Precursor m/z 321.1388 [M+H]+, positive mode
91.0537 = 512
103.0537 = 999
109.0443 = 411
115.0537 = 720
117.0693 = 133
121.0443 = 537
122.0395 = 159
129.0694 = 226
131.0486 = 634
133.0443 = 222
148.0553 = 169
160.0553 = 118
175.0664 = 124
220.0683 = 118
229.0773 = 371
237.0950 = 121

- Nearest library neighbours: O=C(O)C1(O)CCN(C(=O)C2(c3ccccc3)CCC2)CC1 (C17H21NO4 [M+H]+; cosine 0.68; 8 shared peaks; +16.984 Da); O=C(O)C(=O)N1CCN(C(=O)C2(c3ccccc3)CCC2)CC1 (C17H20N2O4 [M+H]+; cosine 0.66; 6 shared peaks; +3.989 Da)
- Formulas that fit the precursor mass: C11H23ClF2N2O4 (+0.3 ppm), C13H14F2N8 (+1.8 ppm), C20H17FN2O (-3.0 ppm), C14H22ClFN2O3 (+3.8 ppm); 23 CHNOPSFCl formulas within 5 ppm
- Top-ranked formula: C20H17FN2O
- Give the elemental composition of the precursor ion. C20H18FN2O+
- Diagnostic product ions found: 109.0443 = fluorobenzyl, 91.0537 = benzyl/tropylium
- Assigned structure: Cc1noc2c1N=C(c1ccc(F)cc1)CC(c1ccccc1)C2
- Which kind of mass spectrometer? Orbitrap ID-X
- Energy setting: NCE 60
